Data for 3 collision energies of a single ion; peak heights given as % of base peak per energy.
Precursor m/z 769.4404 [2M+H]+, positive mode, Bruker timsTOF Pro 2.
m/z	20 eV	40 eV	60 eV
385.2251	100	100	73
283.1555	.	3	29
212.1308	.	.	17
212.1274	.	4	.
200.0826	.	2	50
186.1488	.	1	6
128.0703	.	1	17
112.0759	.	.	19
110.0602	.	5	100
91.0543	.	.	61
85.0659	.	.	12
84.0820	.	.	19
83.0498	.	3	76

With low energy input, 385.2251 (C21H29N4O3+) is the prominent product ion; with high energy input, 110.0602 (C6H8NO+) is.
- Product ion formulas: 385.2251 C21H29N4O3+, 283.1555 C16H19N4O+, 200.0826 C11H10N3O+, 128.0703 C6H10NO2+, 112.0759 C6H10NO+, 110.0602 C6H8NO+, 91.0543 C7H7+, 85.0659 C5H9O+
- Write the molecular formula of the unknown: C21H28N4O3
- Canonical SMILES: O=C(Nc1cnn(Cc2ccccc2)c1)N1CCC(OCC2CCOC2)CC1
- What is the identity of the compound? N-(1-benzyl-1H-pyrazol-4-yl)-4-[(oxolan-3-yl)methoxy]piperidine-1-carboxamide
